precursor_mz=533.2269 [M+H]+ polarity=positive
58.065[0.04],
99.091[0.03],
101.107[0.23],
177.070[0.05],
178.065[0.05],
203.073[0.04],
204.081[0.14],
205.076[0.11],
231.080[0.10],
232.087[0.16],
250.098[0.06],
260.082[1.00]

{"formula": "C29H27F3N6O", "smiles": "Cc1ccc(C(=O)Nc2ccc(CN3CCN(C)CC3)c(C(F)(F)F)c2)cc1C#Cc1cnc2[nH]ncc2c1", "instrument": "Orbitrap ID-X", "collision_energy": "NCE 60"}
